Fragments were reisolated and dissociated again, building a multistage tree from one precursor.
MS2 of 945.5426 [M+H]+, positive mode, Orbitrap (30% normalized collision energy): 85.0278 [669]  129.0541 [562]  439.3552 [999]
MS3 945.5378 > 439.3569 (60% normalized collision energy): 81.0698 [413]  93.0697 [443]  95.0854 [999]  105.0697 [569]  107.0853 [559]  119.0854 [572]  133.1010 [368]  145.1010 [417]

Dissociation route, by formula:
C48H81O18+ -(C18H34O16)-> C30H47O2+
FORMULA	C48H80O18
SMILES	CC1OC(OC2C(COC3OC(CO)C(O)C(O)C3O)OC(OC3CCC4(C)C(CCC5(C)C4CC=C4C6CC(C)(C)CCC6(CO)C(O)CC45C)C3(C)CO)C(O)C2O)C(O)C(O)C1O
NAME	Nepasaikosaponin k
